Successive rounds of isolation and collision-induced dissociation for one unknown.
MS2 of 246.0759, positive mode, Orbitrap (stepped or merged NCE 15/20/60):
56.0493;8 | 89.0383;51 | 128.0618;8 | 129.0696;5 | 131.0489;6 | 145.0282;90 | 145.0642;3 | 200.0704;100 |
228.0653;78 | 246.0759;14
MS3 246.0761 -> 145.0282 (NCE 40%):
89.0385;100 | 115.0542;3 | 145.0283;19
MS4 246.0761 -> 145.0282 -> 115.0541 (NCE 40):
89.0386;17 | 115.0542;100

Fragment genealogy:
C13H12NO4+ -(C4H7NO2)-> C9H5O2+
Adduct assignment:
[M+H]+
What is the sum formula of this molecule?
C13H11NO4
Output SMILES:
O=C(NC1(C(=O)O)CC1)c1cc2ccccc2o1
